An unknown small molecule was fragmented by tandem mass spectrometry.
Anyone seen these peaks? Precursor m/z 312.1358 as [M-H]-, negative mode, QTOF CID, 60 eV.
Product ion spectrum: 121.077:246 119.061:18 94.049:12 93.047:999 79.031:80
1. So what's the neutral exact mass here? 313.1426
2. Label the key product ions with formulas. 121.077 C7H9N2-; 79.031 C4H3N2-
3. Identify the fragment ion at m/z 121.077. C7H9N2-
4. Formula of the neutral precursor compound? C17H19N3O3
5. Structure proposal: CC(C)c1ncncc1C(=O)N(C)Cc1ccc(C(=O)O)cc1
